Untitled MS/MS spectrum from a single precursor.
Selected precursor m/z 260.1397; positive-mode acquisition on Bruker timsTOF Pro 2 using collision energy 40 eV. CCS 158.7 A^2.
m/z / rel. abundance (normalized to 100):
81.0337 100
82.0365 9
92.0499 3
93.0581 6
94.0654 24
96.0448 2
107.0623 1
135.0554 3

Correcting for [M+H]+, the parent compound comes out at 260.1397 - 1.0073 = 259.1324 Da.
Filtering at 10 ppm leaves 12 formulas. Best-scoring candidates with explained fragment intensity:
C7H17N9S -1.3 ppm, 94%
C14H17N3O2 +1.3 ppm, 94%
C9H18ClN7 +4.6 ppm, 94%
C12H22NO3P -5.0 ppm, 94%
C7H14FN9O +7.3 ppm, 94%
Fragment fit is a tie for C14H17N3O2 and C7H17N9S. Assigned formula C14H17N3O2 (+1.3 ppm, RDBE 8).
Peak-by-peak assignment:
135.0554 C7H7N2O+, loss of C7H11NO
94.0654 C6H8N+, loss of C8H10N2O2
93.0581 C6H7N+, loss of C8H11N2O2
92.0499 C6H6N+, loss of C8H12N2O2
81.0337 C5H5O+, loss of C9H13N3O
For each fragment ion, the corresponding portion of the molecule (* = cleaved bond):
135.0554 *C(=O)N(*)Cc1cccnc1
94.0654 *Cc1cccnc1
93.0581 *Cc1cccnc1
92.0499 *Cc1cccnc1
Match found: C14H17N3O2 / c1ccoc1CN(Cc1cccnc1)C(=O)C(C)N
